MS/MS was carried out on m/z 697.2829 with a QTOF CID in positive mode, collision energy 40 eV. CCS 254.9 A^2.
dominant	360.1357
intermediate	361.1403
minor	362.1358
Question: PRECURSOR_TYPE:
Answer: [2M+Na]+
Question: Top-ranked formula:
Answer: C16H23N3O3S
